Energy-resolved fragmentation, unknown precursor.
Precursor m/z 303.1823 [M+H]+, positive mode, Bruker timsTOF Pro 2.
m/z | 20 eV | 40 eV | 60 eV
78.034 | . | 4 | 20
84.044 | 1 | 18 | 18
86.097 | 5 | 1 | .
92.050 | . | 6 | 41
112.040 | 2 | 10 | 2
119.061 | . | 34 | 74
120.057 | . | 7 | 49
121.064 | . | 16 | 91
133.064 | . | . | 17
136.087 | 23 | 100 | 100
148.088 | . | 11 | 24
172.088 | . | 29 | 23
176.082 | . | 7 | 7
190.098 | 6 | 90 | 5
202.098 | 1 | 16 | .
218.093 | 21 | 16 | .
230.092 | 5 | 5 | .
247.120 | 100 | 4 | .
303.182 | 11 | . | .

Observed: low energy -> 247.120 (C12H15N4O2+) base peak; high energy -> 136.087 (C7H10N3+) base peak.
What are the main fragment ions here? 247.120 C12H15N4O2+; 218.093 C11H12N3O2+; 202.098 C11H12N3O+; 190.098 C10H12N3O+; 172.088 C10H10N3+; 148.088 C8H10N3+; 136.087 C7H10N3+; 121.064 C8H9O+
So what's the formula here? C16H22N4O2
Translate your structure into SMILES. CC(C)(C)N1CC(C(=O)Nc2nccnc2C2CC2)CC1=O
